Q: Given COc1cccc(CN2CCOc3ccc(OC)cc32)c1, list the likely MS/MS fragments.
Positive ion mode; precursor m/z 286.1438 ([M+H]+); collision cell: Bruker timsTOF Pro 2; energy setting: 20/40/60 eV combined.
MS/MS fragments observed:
- WEAK (≤ 5 %): 123.0448 [C7H7O2+]
- MEDIUM (5–30 %): 77.0389 [C6H5+] 78.0465 [C6H6+] 91.0549 [C7H7+] 135.0323 [C7H5NO2+] 164.0711 [C9H10NO2+] 178.0868 [C10H12NO2+] 285.1360 [C17H19NO3+] 286.1438 [C17H20NO3+]
- STRONG (> 30 %): 121.0655 [C8H9O+] 150.0557 [C8H8NO2+] 165.0791 [C9H11NO2+]
Collision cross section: 165.8
